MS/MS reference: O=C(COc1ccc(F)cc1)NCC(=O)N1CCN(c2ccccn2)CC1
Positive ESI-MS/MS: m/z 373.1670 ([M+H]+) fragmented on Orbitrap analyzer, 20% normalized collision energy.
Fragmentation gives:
mz,intensity
373.1666,999
164.1182,797
121.0759,55
182.0613,49
210.0560,23
